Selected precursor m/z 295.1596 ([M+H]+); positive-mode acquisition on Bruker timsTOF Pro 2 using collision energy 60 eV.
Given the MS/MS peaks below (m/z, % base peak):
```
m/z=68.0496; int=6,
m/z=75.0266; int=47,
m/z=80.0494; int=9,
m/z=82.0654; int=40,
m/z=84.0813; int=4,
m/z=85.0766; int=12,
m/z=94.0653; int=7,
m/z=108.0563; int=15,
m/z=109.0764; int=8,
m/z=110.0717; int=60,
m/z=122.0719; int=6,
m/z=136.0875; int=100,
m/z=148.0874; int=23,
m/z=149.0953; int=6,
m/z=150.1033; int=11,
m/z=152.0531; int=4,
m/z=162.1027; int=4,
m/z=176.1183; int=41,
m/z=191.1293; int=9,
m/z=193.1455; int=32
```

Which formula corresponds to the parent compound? C14H22N4OS
Substructures: amide, thioether, piperidine
Structure, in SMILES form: CSC(C)C(=O)N1CCC(c2nnc3n2CCC3)CC1
